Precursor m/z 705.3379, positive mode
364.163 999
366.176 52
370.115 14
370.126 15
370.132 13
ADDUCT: [2M+Na]+
FORMULA: C19H23N3O3
FRAGMENTS: 364.163 C19H23N3NaO3+
RDBE: 10
INSTRUMENT: Bruker timsTOF Pro 2
COLLISION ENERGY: 60 eV
CCS: 277.5
